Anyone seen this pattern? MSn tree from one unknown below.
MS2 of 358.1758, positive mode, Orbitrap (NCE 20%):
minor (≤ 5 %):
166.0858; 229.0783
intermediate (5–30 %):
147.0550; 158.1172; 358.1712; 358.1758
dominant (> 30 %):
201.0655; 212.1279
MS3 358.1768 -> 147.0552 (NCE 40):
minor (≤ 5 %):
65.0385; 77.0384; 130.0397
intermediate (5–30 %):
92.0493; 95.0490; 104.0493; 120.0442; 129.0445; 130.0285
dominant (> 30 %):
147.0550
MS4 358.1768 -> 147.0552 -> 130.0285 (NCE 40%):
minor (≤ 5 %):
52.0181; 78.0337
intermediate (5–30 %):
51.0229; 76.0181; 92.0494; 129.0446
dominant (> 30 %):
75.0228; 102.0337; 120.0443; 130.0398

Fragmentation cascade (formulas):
C19H24N3O4+ -(C11H17NO3)-> C8H7N2O+ -(H3N)-> C8H4NO+
Q: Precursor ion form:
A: [M+H]+
Q: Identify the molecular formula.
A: C19H23N3O4
Q: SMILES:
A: CCOC(=O)C1CCCN(C(=O)CCn2cnc3ccccc3c2=O)C1
